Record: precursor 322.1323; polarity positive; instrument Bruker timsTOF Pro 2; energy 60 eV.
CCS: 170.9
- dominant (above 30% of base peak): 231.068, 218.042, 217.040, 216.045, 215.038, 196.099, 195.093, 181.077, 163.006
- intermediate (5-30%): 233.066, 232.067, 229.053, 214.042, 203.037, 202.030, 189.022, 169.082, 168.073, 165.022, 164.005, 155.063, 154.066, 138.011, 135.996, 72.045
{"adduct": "[M+H]+", "formula": "C16H20ClN3O2", "smiles": "CN(C)C(=O)CC1(O)CCCN(c2ccc(Cl)cc2C#N)C1"}
